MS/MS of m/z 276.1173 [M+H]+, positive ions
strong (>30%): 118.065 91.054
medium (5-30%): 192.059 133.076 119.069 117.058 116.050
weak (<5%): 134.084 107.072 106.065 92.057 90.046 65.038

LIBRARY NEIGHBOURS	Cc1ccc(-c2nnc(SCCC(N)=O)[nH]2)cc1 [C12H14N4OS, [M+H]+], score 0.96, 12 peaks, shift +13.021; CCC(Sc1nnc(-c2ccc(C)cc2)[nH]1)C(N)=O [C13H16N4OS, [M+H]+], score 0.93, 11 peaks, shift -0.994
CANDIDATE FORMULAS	C8H16F3N3O4 (+2.7 ppm), C14H17N3OS (+2.9 ppm), C12H22NO2PS (-3.1 ppm), C12H19FNO3P (+5.0 ppm), C6H16ClF2N7O (+9.9 ppm); 26 CHNOPSFCl formulas within 10 ppm
FORMULA	C14H17N3OS
FRAGMENTS	192.059 C9H10N3S+, 91.054 C7H7+
SMILES	Cc1ccc(-c2nnc(SCC3CCCO3)[nH]2)cc1
INSTRUMENT	Bruker timsTOF Pro 2
COLLISION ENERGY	60 eV
CCS	162.8
